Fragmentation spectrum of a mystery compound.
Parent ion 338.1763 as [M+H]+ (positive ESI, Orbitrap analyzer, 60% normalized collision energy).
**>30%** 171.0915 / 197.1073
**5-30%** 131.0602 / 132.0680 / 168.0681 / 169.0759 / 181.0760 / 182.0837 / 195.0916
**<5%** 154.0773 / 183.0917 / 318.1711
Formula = C19H20FN5
Smiles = CCc1ncnc(N2CCC(c3ccc4cccnc4n3)CC2)c1F
